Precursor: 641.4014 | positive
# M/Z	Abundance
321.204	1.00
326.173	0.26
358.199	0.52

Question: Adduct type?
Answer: [2M+H]+
Question: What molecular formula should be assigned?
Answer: C15H24N6O2
Question: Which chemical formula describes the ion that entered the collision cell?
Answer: C30H49N12O4+
Question: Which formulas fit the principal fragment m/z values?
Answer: 321.204 C15H25N6O2+
Question: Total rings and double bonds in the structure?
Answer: 7
Question: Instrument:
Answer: Bruker timsTOF Pro 2
Question: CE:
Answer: 20 eV
Question: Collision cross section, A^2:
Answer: 238.8
